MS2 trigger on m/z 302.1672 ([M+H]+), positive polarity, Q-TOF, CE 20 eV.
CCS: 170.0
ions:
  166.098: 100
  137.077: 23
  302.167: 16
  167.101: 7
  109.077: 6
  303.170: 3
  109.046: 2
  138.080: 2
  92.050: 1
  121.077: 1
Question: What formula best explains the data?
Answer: C17H20FN3O
Question: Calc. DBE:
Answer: 9
Question: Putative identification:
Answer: 2-{[2-(3-fluorophenyl)propan-2-yl]amino}-N-[(pyridin-3-yl)methyl]acetamide
Question: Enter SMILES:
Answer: CC(C)(NCC(=O)NCc1cccnc1)c1cccc(F)c1
